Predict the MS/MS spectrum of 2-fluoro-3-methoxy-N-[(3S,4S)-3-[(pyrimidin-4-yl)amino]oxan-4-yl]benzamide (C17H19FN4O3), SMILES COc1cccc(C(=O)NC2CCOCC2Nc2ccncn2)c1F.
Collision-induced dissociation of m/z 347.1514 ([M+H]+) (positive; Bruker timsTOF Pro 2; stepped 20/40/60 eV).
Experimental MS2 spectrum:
83.050 6 C5H7O+
95.030 5 C6H4F+
96.056 16 C4H6N3+
108.056 9 C5H6N3+
110.017 5
125.040 7 C7H6FO+
148.087 4 C8H10N3+
150.067 4 C7H8N3O+
153.035 42 C8H6FO2+
178.098 17 C9H12N3O+
329.141 7 C17H18FN4O2+
347.153 100 C17H20FN4O3+
